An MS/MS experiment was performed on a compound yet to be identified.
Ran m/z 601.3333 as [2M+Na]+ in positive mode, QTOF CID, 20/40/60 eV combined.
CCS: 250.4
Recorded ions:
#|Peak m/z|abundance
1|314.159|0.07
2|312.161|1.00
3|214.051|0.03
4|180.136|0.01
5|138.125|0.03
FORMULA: C14H27NO3S
NAME: 2-(cyclopentanesulfonyl)-N-(3-ethylpentan-3-yl)acetamide
SMILES: CCC(CC)(CC)NC(=O)CS(=O)(=O)C1CCCC1
